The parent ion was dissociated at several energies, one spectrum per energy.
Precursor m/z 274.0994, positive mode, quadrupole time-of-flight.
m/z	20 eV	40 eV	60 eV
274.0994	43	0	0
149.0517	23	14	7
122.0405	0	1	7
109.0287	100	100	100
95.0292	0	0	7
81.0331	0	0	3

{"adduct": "[M+H]+", "fragments": "149.0517 C8H6FN2+; 109.0287 C6H5O2+", "formula": "C14H12FN3O2", "smiles": "c12ccc(F)cc1nc(CNC(=O)c1ccoc1C)[nH]2"}
